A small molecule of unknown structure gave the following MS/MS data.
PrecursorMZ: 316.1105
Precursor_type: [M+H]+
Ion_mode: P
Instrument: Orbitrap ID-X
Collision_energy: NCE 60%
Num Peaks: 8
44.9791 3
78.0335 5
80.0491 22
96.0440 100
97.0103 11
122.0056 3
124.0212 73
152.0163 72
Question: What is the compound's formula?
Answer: C16H17N3O2S
Question: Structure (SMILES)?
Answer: CNC(=O)Cc1ccc(NC(=O)c2cccnc2SC)cc1
